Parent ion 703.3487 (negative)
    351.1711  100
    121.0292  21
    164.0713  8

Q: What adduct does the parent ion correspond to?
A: [2M-H]-
Q: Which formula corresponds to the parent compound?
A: C21H24N2O3
Q: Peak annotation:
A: 351.1711 C21H23N2O3-; 164.0713 C9H10NO2-; 121.0292 C7H5O2-
Q: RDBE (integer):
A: 11
Q: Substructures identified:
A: phenol, urea, benzene ring
Q: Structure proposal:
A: c1(O)ccc2c(c1)OCCN(C(=O)NCC1(C)Cc3ccccc3C1)C2
Q: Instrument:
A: Bruker timsTOF Pro 2
Q: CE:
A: 40 eV
Q: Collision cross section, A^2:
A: 261.1
